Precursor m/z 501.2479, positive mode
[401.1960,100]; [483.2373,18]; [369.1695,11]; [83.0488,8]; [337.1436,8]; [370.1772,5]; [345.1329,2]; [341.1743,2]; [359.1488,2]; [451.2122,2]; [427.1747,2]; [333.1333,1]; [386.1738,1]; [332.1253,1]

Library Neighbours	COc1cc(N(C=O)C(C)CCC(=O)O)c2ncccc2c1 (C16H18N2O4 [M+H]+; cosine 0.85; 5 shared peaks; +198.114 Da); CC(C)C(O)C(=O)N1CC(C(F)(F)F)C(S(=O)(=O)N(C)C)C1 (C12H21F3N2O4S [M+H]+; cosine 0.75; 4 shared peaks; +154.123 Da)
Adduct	[M+H]+
Neutral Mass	500.2410
Candidate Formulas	C22H37FN6O2S2 (+0.6 ppm), C28H36O8 (-0.8 ppm), C20H38ClFN4O7 (-1.4 ppm), C26H36ClF3N2O2 (-2.2 ppm), C15H35F3N6O9 (-2.3 ppm); 118 CHNOPSFCl formulas within 5 ppm
Formula	C28H36O8
Fragments	483.2373 C28H35O7+; 401.1960 C23H29O6+; 369.1695 C22H25O5+
Class	Phenylpropanoids and polyketides > Tannins
Np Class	Shikimates and Phenylpropanoids > Lignans
Smiles	CC=C(C)C(=O)Oc1c(OC)c(OC)cc2c1-c1c(cc(OC)c(OC)c1OC)CC(C)(O)C(C)C2
Instrument	Orbitrap ID-X
Collision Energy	NCE 15%
